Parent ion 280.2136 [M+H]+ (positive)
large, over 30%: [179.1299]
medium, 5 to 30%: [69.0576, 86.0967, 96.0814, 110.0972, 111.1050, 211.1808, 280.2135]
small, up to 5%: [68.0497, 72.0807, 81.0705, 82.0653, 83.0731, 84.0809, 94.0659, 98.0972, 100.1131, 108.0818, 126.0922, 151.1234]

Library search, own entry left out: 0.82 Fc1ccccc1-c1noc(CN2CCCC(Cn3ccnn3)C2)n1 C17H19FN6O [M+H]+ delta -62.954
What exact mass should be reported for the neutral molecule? 279.2059
Chemical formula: C14H25N5O
Precursor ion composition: C14H26N5O+
Major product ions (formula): 179.1299 C9H15N4+; 110.0972 C7H12N+; 96.0814 C6H10N+
Tentative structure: CC(C(=O)N(C)C(C)C)N1CCC(n2ccnn2)CC1
MS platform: Bruker timsTOF Pro 2
Which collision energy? stepped 20/40/60 eV
CCS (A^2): 170.0
